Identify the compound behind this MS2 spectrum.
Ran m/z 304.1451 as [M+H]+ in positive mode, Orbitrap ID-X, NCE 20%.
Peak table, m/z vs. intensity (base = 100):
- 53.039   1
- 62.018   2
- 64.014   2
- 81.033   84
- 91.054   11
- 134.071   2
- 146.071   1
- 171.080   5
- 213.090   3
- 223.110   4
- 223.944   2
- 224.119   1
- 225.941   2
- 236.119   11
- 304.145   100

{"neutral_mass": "303.1372", "precursor_ion": "C19H18N3O+", "fragments": "236.119 C15H14N3+; 223.110 C14H13N3+; 213.090 C12H11N3O+; 91.054 C7H7+; 81.033 C5H5O+", "diagnostic_ions": "91.054 = benzyl/tropylium", "formula": "C19H17N3O", "rdbe": "13", "class": "Organoheterocyclic compounds > Benzimidazoles", "groups": "benzene ring; furan; imidazole", "smiles": "c1ccccc1Cn1c(NCc2ccco2)nc2ccccc21"}
